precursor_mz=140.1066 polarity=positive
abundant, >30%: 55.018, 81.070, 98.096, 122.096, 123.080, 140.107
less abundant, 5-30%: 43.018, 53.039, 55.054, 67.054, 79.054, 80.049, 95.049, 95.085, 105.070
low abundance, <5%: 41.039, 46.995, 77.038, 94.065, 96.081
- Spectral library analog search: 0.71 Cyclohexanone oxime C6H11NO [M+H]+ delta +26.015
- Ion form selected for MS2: [M+H-H2O]+
- Enter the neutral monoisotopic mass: 157.1103
- What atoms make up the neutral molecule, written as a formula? C8H15NO2
- Losses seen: H3N (ammonia) to 123.080, H2O (water) to 122.096
- Index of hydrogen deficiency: 2
- Structural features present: carboxylic acid, primary amine
- Assigned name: Gababutin
- In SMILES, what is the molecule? NCC1(CC(=O)O)CCCC1
- Instrument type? Orbitrap ID-X, MSn scans merged into one pseudo-MS2
- Which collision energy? stepped or merged NCE 20/30/40/60
